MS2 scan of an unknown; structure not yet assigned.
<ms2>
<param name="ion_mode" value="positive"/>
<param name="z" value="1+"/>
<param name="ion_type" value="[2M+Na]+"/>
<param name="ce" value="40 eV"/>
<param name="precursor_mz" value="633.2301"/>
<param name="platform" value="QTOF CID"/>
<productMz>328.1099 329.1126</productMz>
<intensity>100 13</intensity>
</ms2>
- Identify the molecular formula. C15H19N3O2S
- Proposed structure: CCC(C)(NC(=O)c1cc(C2CC2)on1)c1nc(C)cs1
